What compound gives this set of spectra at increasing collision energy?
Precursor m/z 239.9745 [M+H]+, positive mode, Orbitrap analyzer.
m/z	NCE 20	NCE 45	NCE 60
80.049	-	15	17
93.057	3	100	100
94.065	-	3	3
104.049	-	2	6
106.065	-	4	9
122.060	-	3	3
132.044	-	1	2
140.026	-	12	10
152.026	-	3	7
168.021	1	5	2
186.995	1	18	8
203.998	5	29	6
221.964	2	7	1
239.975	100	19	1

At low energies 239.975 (C8H9Cl3NO+) dominates the spectrum; 93.057 (C6H7N+) does so at high energies.
Proposed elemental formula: C8H8Cl3NO. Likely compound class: Organoheterocyclic compounds / Pyridines and derivatives. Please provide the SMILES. C(Cl)(Cl)(Cl)C(O)Cc1ccncc1. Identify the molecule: PETCM.
